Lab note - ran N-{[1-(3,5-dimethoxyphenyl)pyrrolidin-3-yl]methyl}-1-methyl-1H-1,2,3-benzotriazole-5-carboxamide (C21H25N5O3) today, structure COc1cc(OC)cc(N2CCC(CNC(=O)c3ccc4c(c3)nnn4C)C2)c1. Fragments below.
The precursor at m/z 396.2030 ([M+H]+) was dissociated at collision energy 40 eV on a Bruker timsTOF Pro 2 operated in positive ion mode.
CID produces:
strong (>30%): 132.0446 [C8H6NO+] 160.0508 [C8H6N3O+]
medium (5-30%): 104.0499 [C7H6N+] 166.0864 [C9H12NO2+] 206.1176 [C12H16NO2+] 218.1179 [C13H16NO2+] 220.1333 [C13H18NO2+] 396.2029 [C21H26N5O3+]
weak (<5%): 77.0390 [C6H5+] 78.0348 [C5H4N+] 117.0213 162.0683
